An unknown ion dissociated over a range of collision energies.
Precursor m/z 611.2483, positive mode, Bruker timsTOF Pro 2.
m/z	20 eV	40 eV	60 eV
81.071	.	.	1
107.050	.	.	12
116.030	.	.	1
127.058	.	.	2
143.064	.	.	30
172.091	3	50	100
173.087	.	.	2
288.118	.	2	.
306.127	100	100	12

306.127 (C15H20N3O2S+) dominates at low energy and 172.091 (C7H14N3S+) at high energy.
Adduct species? [2M+H]+. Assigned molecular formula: C15H19N3O2S. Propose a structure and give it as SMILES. CC(C)(C)c1nnc(CNC(=O)Cc2cccc(O)c2)s1.
